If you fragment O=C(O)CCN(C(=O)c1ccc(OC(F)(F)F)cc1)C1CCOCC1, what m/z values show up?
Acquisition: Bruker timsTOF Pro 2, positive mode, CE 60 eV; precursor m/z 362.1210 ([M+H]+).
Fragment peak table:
**Intense, over 30%** 95.030 161.022 189.017
**Moderate, 5 to 30%** 75.023
**Faint, up to 5%** 70.065 74.016 133.026
